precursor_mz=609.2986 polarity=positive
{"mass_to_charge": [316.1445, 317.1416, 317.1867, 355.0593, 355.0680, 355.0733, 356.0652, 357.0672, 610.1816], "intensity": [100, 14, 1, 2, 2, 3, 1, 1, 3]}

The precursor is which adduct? [2M+Na]+. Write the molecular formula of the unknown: C15H20FN3O2. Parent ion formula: C30H40F2N6NaO4+. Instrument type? Bruker timsTOF Pro 2. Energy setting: 20 eV. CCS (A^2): 232.6.
